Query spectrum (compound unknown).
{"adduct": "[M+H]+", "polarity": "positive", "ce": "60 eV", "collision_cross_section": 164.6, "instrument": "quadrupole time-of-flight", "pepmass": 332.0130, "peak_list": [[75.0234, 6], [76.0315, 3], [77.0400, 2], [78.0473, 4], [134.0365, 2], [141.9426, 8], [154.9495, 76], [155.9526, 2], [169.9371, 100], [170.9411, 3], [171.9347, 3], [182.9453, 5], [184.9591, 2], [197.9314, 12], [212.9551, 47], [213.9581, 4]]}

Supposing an [M+H]+ ion, M works out to 332.0130 - 1.0073 = 331.0057 Da.
The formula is C12H14BrNO5 (+0.6 ppm, RDBE 6).
Major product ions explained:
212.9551 C8H6BrO2+, loss of C4H9NO3
197.9314 C7H3BrO2+, loss of C5H12NO3
169.9371 C6H3BrO+, loss of C6H12NO4
154.9495 C6H4Br+, loss of C6H11NO5
141.9426 C5H3Br+, loss of C7H12NO5
Substructures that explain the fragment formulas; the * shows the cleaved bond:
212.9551 *C(=O)c1ccc(Br)cc1OC
197.9314 *Oc1cc(Br)ccc1C(*)=O
169.9371 *Oc1cc(Br)ccc1*
154.9495 *c1ccc(Br)cc1*
This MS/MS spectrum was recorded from c1cc(Br)cc(OC)c1C(=O)NCC(OC)C(=O)O, which has the formula C12H14BrNO5.
